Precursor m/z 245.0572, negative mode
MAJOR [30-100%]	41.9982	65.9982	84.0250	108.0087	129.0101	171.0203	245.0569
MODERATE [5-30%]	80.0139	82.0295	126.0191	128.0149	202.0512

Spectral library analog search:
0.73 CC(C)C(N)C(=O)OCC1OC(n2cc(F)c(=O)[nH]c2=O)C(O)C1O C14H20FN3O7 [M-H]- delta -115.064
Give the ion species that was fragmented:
[M-H]-
What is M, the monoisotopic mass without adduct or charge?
246.0652
Candidate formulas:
C7H13F3N2O2S (-2.1 ppm), C9H11FN2O5 (-2.9 ppm), C13H6N6 (-3.7 ppm), C9H14ClF3O2 (+4.2 ppm), C9H17ClF2OS (-4.9 ppm); 13 CHNOPSFCl formulas within 5 ppm
What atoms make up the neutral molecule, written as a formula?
C9H11FN2O5
Predicted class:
Nucleosides, nucleotides, and analogues / 5-deoxyribonucleosides
Which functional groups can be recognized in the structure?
alcohol; pyrimidine; aryl fluoride
Compound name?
doxifluridine
Proposed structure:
c1c(F)c(=O)[nH]c(=O)n1C1OC(C)C(O)C1O
Which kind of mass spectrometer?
Orbitrap ID-X, MSn scans merged into one pseudo-MS2
Collision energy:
stepped or merged NCE 20/30/40/60
